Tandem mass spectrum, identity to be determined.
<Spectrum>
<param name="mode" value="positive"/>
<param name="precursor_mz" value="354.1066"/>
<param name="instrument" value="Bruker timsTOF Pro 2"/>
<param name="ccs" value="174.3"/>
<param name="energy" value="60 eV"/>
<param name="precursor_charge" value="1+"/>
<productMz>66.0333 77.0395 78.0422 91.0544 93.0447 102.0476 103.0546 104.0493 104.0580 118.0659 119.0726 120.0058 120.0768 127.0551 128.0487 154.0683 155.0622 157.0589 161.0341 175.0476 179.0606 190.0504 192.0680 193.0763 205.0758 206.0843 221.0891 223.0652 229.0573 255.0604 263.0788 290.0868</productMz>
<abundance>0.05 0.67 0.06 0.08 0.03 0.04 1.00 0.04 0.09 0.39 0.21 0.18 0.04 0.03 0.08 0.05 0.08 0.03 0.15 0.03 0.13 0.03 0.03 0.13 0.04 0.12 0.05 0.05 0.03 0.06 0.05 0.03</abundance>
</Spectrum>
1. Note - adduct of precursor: [M+H]+
2. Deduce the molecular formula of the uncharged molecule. C16H14F3N3O3
3. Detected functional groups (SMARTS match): carboxylic acid; amide; benzene ring; pyrimidine; trifluoromethyl
4. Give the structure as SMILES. Cc1cc(C(=O)NC(Cc2ccccc2)C(=O)O)nc(C(F)(F)F)n1
5. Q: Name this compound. (2R)-2-{[6-methyl-2-(trifluoromethyl)pyrimidin-4-yl]formamido}-3-phenylpropanoic acid
